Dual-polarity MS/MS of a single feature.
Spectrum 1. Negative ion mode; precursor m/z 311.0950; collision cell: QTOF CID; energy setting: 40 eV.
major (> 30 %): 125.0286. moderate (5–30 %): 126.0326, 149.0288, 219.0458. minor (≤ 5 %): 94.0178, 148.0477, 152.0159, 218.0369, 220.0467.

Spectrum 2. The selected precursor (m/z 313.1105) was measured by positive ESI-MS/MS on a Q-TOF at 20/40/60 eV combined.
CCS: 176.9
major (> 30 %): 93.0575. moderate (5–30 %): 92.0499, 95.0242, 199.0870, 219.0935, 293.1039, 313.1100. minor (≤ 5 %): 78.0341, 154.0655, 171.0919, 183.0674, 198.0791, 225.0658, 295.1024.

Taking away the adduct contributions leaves 312.1023 from 311.0950 as [M-H]-, 312.1032 from 313.1105 as [M+H]+.
Neutral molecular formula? C16H13FN4O2
Peak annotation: from the [M-H]- precursor, 152.0159 C7H3FNO2-, 94.0178 C4H2N2O-
Annotation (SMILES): O=C(Nc1ccc(OCc2ccccn2)c(F)c1)c1cc[nH]n1
Name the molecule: N-{3-fluoro-4-[(pyridin-2-yl)methoxy]phenyl}-1H-pyrazole-3-carboxamide
